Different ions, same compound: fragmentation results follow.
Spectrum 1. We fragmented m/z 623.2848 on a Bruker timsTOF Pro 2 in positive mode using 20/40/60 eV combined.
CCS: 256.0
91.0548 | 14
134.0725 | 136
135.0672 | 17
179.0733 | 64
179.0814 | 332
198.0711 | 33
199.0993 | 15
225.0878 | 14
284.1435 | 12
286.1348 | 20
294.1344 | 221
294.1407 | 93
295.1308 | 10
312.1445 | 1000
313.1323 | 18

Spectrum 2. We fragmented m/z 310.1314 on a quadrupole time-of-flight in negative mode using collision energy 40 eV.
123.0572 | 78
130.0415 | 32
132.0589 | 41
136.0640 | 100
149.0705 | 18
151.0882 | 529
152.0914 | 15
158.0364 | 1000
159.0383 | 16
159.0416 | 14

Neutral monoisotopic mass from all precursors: 311.1388 from 623.2848 as [2M+H]+, 311.1387 from 310.1314 as [M-H]-.
Elemental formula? C16H17N5O2. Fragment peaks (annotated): from the [2M+H]+ precursor, 312.1445 C16H18N5O2+; 294.1344 C16H16N5O+; 179.0814 C9H11N2O2+; 134.0725 C7H8N3+. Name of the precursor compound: 5,6-diethyl-N-(1H-indazol-5-yl)-3-oxo-2,3-dihydropyridazine-4-carboxamide. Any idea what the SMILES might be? CCc1n[nH]c(=O)c(C(=O)Nc2ccc3[nH]ncc3c2)c1CC.
